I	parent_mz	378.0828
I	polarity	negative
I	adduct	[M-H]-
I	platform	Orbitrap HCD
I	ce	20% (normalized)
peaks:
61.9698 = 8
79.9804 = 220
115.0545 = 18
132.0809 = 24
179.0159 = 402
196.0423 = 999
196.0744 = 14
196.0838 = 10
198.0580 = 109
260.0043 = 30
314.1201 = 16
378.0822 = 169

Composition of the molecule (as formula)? C18H21NO4S2. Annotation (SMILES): Cc1ccc(CCS(=O)(=O)NC2CS(=O)(=O)Cc3ccccc32)cc1.
